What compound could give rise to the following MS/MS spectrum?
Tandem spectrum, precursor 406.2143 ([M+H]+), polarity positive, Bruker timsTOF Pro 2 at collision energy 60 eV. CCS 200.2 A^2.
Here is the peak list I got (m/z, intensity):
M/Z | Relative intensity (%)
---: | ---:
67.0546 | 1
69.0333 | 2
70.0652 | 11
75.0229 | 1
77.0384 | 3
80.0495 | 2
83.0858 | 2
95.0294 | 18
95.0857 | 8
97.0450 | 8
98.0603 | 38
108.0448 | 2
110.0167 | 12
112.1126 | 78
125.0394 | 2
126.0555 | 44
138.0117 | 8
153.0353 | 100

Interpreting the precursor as [M+H]+ gives M = 406.2143 - 1.0073, i.e. 405.2070 Da.
Taking C21H28FN3O4 from the 80 candidates at 10 ppm (+1.6 ppm error, RDBE 9).
Product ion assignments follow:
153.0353 C8H6FO2+, loss of C13H23N3O2
126.0555 C6H8NO2+, loss of C15H21FN2O2
112.1126 C7H14N+, loss of C14H15FN2O4
98.0603 C5H8NO+, loss of C16H21FN2O3
97.0450 C6H6F+, loss of C15H23N3O4
95.0294 C6H4F+, loss of C15H25N3O4
70.0652 C4H8N+, loss of C17H21FN2O4; pyrrolinium (proline/pyrrolidine immonium)
These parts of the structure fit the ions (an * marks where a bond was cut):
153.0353 *C(=O)c1cc(F)ccc1OC
126.0555 *C(=O)CC1CCNC1=O
112.1126 *C1CN(*)CC(C)(C)C1
98.0603 *CC1CCNC1=O
Structure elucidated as COc1ccc(F)cc1C(=O)NC1CN(C(=O)CC2CCNC2=O)CC(C)(C)C1; its formula is C21H28FN3O4.
Positional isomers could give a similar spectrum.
